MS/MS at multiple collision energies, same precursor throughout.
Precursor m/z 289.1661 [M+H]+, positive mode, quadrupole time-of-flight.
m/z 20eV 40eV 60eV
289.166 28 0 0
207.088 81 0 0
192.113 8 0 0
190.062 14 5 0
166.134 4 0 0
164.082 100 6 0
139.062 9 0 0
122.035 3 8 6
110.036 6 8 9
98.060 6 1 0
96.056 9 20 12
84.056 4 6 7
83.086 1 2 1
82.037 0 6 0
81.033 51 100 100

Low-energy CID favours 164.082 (C8H10N3O+), whereas high-energy CID favours 81.033 (C5H5O+).
{"fragments": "207.088 C9H11N4O2+; 190.062 C9H8N3O2+; 164.082 C8H10N3O+; 96.056 C4H6N3+; 81.033 C5H5O+", "formula": "C15H20N4O2", "smiles": "O=C(NCc1ccoc1)Nc1ccnn1C1CCCCC1"}
